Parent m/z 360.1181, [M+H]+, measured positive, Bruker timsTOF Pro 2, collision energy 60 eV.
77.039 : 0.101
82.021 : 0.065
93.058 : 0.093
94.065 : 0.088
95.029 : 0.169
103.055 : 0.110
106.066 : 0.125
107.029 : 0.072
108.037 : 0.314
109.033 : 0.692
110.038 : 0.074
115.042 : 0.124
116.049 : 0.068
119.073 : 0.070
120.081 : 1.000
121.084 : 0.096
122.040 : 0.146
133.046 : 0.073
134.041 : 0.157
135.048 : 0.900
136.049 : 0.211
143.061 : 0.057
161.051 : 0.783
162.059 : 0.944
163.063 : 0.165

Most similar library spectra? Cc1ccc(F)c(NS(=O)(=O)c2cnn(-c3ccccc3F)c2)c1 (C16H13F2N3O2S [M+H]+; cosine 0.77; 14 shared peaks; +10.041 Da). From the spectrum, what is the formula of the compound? C18H18FN3O2S. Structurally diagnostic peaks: 77.039 = phenyl. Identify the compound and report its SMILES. CC(C)c1ccccc1NS(=O)(=O)c1cnn(-c2ccccc2F)c1. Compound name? 1-(2-fluorophenyl)-N-[2-(propan-2-yl)phenyl]-1H-pyrazole-4-sulfonamide.
